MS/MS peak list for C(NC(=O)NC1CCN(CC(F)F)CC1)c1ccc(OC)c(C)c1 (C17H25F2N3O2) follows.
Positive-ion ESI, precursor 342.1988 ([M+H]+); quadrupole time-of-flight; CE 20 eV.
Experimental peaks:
<masses>135.081 148.094 165.120 191.100 342.199</masses>
<heights>100 20 28 41 92</heights>
<ion>"C9H11O+" "C7H12F2N+" "C7H15F2N2+" "C8H13F2N2O+" "C17H26F2N3O2+"</ion>
